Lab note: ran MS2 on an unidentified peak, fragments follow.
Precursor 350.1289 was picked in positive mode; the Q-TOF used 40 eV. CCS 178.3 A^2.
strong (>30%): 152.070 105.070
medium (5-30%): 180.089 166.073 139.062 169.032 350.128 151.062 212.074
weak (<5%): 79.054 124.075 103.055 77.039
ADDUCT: [M+H]+
NEUTRAL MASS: 349.1209
PRECURSOR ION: C15H20N5O3S+
FRAGMENTS: 212.074 C10H14NO2S+, 180.089 C7H10N5O+, 169.032 C8H9O2S+, 166.073 C6H8N5O+, 151.062 C6H7N4O+, 139.062 C5H7N4O+, 105.070 C8H9+, 79.054 C6H7+
DIAGNOSTIC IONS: 77.039 = phenyl
FORMULA: C15H19N5O3S
RDBE: 9
GROUPS: lactam; sulfonamide; benzene ring
SMILES: CCc1ccccc1S(=O)(=O)N(C)Cc1nnc2n1CCNC2=O
